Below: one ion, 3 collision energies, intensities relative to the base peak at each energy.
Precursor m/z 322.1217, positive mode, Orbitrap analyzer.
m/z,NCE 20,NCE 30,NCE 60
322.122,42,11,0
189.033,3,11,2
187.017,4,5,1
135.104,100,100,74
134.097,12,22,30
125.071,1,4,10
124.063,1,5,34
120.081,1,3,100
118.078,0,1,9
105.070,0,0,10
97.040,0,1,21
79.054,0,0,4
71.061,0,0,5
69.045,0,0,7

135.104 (C9H13N+) is most intense at low collision energy but is overtaken by 120.081 (C8H10N+) at high collision energy.
1. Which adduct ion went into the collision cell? [M+H]+
2. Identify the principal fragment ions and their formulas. 189.033 C6H9N2O3S+; 135.104 C9H13N+; 134.097 C9H12N+; 124.063 C6H8N2O+; 120.081 C8H10N+; 105.070 C8H9+; 97.040 C4H5N2O+
3. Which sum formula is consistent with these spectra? C15H19N3O3S
4. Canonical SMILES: Cc1cccc(N(C)S(=O)(=O)c2cnn3c2OCCC3)c1C
